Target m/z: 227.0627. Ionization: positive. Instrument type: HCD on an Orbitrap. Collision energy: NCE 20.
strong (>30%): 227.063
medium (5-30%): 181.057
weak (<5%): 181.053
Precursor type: [M+H]+
Monoisotopic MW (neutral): 226.0554
Give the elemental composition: C10H8F2N2O2
Which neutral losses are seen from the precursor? CH2O2 (formic acid (or H2O + CO)) to 181.057
Functional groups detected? carboxylic acid, benzene ring, imidazole
What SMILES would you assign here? Cn1c(C(F)(F)C(=O)O)nc2ccccc21
